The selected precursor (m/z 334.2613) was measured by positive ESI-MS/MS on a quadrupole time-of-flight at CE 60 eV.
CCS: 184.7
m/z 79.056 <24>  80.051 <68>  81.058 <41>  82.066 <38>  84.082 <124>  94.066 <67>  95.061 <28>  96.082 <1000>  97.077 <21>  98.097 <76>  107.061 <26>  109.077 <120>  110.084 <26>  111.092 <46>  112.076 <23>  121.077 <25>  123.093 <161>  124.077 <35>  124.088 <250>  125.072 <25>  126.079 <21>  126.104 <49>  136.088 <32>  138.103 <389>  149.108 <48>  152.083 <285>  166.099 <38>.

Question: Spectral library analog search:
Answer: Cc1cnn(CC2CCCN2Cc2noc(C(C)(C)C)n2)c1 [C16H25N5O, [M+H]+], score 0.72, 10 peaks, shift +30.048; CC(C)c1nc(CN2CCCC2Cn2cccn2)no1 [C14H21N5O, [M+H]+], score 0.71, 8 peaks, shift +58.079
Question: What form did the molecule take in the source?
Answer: [M+H]+
Question: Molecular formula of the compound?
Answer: C18H31N5O
Question: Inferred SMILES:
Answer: Cc1nn(C)c(C)c1NC(=O)CN1CCCC1CN1CCCCC1
